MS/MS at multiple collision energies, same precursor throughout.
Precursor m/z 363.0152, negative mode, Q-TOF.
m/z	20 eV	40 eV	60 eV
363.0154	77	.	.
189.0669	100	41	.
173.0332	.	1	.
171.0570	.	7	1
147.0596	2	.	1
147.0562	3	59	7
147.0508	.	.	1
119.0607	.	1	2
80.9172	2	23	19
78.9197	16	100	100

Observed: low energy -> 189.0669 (C10H9N2O2-) base peak; high energy -> 78.9197 (Br-) base peak.
In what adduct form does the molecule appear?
[M-H]-
Which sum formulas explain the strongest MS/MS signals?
189.0669 C10H9N2O2-; 147.0562 C8H7N2O-; 78.9197 Br-
Empirical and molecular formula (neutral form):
C16H14BrFN2O2
What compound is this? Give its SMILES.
CC(=O)Nc1ccc(NC(=O)c2ccc(F)cc2Br)cc1C
